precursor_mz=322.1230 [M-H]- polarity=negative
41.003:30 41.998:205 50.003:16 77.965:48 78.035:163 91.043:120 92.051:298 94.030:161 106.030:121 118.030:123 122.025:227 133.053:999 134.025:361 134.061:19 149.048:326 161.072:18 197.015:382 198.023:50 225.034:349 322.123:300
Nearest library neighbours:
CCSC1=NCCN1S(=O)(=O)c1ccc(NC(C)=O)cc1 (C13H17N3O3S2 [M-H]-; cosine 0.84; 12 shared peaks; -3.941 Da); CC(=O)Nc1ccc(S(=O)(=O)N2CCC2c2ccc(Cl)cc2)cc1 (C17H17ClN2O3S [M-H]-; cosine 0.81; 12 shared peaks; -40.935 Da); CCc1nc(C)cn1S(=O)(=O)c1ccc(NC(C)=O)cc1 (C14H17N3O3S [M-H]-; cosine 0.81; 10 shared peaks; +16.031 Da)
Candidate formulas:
C15H21N3O3S (-0.3 ppm), C23H17NO (-2.3 ppm), C10H22ClN7OS (+2.4 ppm), C16H14FN7 (+2.5 ppm); 18 CHNOPSFCl formulas within 5 ppm
Give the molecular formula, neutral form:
C15H21N3O3S
Give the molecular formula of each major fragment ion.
225.034 C9H9N2O3S-; 197.015 C8H7NO3S-; 133.053 C8H7NO-
What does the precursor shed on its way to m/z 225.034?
C6H11N
Are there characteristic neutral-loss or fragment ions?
41.998 = cyanate
Structure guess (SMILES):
CC(=O)Nc1ccc(S(=O)(=O)N2CC(N3CCCC3)C2)cc1
Instrument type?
Orbitrap ID-X, MSn scans merged into one pseudo-MS2
Which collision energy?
NCE 20/40/45/60 merged
